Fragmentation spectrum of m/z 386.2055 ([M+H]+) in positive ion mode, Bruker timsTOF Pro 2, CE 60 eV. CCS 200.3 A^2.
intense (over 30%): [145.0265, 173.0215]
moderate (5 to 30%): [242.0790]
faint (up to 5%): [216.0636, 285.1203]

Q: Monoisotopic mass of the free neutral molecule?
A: 385.1977
Q: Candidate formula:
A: C19H26F3N3O2
Q: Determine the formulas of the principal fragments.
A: 242.0790 C12H11F3NO+; 173.0215 C8H4F3O+; 145.0265 C7H4F3+
Q: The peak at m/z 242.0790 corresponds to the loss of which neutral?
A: C7H16N2O
Q: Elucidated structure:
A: CC(C(=O)NC(C)(C)C)N1CCN(C(=O)c2cccc(C(F)(F)F)c2)CC1
